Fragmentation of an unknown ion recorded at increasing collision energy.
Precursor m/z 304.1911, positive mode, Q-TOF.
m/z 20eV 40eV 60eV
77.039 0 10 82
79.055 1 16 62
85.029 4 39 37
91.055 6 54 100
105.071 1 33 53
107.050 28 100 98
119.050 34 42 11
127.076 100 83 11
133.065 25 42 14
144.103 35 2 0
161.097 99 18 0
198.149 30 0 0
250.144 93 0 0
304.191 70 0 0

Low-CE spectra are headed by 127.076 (C7H11O2+); high-CE spectra are headed by 91.055 (C7H7+).
How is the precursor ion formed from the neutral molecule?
[M+H]+
Key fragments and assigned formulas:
250.144 C14H20NO3+; 161.097 C11H13O+; 144.103 C7H14NO2+; 133.065 C9H9O+; 127.076 C7H11O2+; 119.050 C8H7O+; 107.050 C7H7O+; 105.071 C8H9+
Formula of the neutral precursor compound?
C18H25NO3
Top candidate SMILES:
O=C(CCC1CCCO1)NCc1ccccc1OCC1CC1
